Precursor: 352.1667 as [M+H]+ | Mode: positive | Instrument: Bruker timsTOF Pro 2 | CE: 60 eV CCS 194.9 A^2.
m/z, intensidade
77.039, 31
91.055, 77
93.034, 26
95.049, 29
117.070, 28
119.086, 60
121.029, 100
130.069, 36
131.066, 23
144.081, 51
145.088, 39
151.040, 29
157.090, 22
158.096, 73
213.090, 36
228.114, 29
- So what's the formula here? C20H21N3O3
- Note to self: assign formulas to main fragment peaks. 121.029 C7H5O2+, 119.086 C9H11+, 91.055 C7H7+
- Key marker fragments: 77.039 = phenyl
- Structure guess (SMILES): Cc1cc(C)c(-c2cc(NC(=O)c3occ4c3CCOC4)[nH]n2)cc1C
